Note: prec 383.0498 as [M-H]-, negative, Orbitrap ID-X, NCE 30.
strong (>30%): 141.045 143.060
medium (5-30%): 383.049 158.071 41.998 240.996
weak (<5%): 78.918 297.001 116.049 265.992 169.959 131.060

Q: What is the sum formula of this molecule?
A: C18H17BrN4O
Q: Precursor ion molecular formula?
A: C18H16BrN4O-
Q: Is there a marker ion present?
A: 78.918 = bromide, 41.998 = cyanate
Q: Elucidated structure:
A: CC(Nc1ccc(Br)cc1)C(=O)NN=Cc1c[nH]c2ccccc12
